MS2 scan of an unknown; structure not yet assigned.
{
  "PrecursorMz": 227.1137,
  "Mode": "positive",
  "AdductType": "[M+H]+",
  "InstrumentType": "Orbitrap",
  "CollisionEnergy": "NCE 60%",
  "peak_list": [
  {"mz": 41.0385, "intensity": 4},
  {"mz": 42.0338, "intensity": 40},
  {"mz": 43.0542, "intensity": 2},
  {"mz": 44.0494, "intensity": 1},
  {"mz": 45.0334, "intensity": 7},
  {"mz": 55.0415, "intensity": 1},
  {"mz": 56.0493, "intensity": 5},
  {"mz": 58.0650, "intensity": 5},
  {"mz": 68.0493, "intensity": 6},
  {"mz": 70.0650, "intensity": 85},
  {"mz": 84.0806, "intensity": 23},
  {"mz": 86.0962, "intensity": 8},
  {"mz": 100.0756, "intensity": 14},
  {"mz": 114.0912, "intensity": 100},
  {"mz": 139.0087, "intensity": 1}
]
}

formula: C9H14N4O3
name: Nimorazole
smiles: O=[N+]([O-])c1cncn1CCN1CCOCC1
